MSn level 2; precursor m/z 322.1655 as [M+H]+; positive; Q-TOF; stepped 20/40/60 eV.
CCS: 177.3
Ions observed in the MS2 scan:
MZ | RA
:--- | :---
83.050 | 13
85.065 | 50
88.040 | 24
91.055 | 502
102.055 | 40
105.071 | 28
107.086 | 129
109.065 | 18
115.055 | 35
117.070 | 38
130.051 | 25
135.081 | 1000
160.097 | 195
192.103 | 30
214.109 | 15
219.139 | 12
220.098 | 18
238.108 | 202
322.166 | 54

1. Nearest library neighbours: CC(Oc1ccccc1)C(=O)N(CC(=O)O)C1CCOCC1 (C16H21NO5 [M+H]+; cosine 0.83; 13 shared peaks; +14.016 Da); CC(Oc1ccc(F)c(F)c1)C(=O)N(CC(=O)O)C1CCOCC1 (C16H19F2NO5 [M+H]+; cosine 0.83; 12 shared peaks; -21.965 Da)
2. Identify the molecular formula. C17H23NO5
3. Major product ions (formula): 238.108 C12H16NO4+, 160.097 C7H14NO3+, 135.081 C9H11O+, 117.070 C9H9+, 107.086 C8H11+, 102.055 C4H8NO2+, 91.055 C7H7+, 85.065 C5H9O+
4. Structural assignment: Cc1cccc(OC(C)C(=O)N(CC(=O)O)C2CCOCC2)c1
